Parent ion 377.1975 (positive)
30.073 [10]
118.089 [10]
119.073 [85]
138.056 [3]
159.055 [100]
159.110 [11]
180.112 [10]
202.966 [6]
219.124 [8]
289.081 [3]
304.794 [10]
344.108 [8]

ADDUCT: [M+H]+
CANDIDATE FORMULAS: C22H24N4O2 (+0.8 ppm), C12H30F2N6OS2 (+3.1 ppm), C11H24N10O5 (-7.7 ppm); 70 CHNOPSFCl formulas within 10 ppm
FORMULA: C22H24N4O2
SMILES: CC(=O)N1CCc2cc(NC(C)c3nnc(-c4ccc(C)c(C)c4)o3)ccc21
INSTRUMENT: Bruker timsTOF Pro 2
COLLISION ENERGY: 60 eV
CCS: 270.6
